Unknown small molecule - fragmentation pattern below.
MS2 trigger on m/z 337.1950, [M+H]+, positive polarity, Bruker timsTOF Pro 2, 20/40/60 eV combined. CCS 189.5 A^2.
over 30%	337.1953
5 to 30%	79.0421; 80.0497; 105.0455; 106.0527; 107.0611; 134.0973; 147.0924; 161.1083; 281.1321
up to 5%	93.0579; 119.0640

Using [M+H]+, the arithmetic 337.1950 - 1.0073 gives 336.1877 Da for M.
My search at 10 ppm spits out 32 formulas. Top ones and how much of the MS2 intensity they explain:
C16H22F2N6 +1.0 ppm, 98%
C18H28N2O2S +1.7 ppm, 100%
C18H25FN2O3 +8.3 ppm, 98%
C14H24N8S +9.7 ppm, 100%
Candidates C18H28N2O2S and C14H24N8S share identical fragment coverage; final call C18H28N2O2S (+1.7 ppm, RDBE 6).
Formulas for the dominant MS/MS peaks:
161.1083 C10H13N2+, loss of C8H16O2S
107.0611 C6H7N2+, loss of C12H22O2S
105.0455 C6H5N2+, loss of C12H24O2S
80.0497 C5H6N+, loss of C13H23NO2S
79.0421 C5H5N+, loss of C13H24NO2S
Which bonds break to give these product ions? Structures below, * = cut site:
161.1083 *N1CC(C)(C)C1c1ccncc1
80.0497 *c1ccncc1
79.0421 *c1ccncc1
These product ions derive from C1CCCCC1(C)CS(=O)(=O)N1CC(C)(C)C1c1ccncc1, molecular formula C18H28N2O2S.
